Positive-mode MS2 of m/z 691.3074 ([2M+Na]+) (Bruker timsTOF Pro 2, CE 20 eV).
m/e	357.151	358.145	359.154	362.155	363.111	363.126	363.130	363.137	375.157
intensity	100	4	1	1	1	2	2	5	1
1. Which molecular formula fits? C17H20F2N4O
